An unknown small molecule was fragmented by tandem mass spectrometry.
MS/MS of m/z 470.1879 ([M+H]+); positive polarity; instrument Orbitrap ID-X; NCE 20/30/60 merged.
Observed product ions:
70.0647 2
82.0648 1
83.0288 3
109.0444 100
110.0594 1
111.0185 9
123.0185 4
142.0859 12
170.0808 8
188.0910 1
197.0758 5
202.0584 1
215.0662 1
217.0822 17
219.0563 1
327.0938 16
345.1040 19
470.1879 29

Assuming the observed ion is [M+H]+, M is 470.1879 - 1.0073 = 469.1806 Da.
Entry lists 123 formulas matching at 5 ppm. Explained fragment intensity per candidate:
C19H26F2N7O3P +0.7 ppm, 99%
C18H33FN3O6PS -1.2 ppm, 97%
C25H25F2N3O4 -1.5 ppm, 100%
C19H33ClFN3O5S -1.5 ppm, 99%
Equal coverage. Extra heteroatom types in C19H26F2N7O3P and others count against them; C25H25F2N3O4 stands (-1.5 ppm, RDBE 14).
Reading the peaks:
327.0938 C18H13F2N2O2+, loss of C7H13NO2
170.0808 C8H12NO3+, loss of C17H14F2N2O
142.0859 C7H12NO2+, loss of C18H14F2N2O2
109.0444 C7H6F+, loss of C18H20FN3O4; fluorobenzyl
Here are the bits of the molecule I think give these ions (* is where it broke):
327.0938 *C(=O)c1cn(Cc2cccc(F)c2)nc1OCc1cccc(F)c1
170.0808 *C(=O)N1CCC(C(=O)OC)CC1
142.0859 *N1CCC(C(=O)OC)CC1
Spectrum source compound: COC(=O)C1CCN(C(=O)c2cn(Cc3cccc(F)c3)nc2OCc2cccc(F)c2)CC1, C25H25F2N3O4.
